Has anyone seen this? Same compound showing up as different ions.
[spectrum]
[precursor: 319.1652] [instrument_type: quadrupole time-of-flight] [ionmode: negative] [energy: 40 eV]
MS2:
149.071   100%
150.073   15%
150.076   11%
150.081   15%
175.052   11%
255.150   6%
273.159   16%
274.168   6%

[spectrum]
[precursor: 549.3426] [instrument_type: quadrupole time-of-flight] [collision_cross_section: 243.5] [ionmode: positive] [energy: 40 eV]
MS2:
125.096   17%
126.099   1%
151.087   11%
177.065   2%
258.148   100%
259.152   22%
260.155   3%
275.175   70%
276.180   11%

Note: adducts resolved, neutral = 274.1670 from 319.1652 as [M+HCOO]-, 274.1677 from 549.3426 as [2M+H]+.
FORMULA: C16H22N2O2
FRAGMENTS: from the [2M+H]+ precursor, 275.175 C16H23N2O2+, 258.148 C16H20NO2+, 151.087 C8H11N2O+, 125.096 C8H13O+
SMILES: Cc1ccc(C(N)=O)cc1NC(=O)C1C(C)(C)C1(C)C
